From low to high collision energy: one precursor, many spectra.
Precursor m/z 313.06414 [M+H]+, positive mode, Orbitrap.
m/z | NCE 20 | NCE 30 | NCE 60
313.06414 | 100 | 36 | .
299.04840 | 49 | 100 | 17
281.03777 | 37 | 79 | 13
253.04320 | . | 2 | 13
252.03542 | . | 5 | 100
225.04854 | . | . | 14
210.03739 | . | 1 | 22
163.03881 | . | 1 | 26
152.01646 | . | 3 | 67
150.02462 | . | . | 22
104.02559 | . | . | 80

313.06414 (C16H13N2O3S+) rules the low-energy spectrum, and 252.03542 (C14H8N2OS+) rules the high-energy one.
{"fragments": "299.04840 C15H11N2O3S+, 281.03777 C15H9N2O2S+, 253.04320 C14H9N2OS+, 252.03542 C14H8N2OS+, 225.04854 C13H9N2S+, 163.03881 C9H7O3+, 150.02462 C7H6N2S+, 104.02559 C7H4O+", "formula": "C16H12N2O3S", "smiles": "COC(=O)c1ccc(C(=O)Nc2ccc3scnc3c2)cc1"}
